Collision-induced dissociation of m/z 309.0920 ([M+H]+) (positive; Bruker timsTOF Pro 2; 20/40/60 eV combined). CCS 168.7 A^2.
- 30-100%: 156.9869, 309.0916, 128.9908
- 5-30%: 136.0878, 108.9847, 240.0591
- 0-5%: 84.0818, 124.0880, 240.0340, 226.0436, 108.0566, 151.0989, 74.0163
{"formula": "C14H14ClFN4O", "smiles": "O=C(c1cccc(Cl)c1F)N1CCCCC1c1nc[nH]n1"}
